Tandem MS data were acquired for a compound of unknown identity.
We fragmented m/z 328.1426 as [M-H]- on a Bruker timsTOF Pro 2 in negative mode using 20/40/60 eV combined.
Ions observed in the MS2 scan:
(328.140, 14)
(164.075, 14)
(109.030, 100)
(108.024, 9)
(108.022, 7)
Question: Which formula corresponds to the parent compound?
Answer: C16H19N5O3
Question: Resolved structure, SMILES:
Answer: O=C(NCc1nnc2n1CCC2)NCC1COc2ccccc2O1
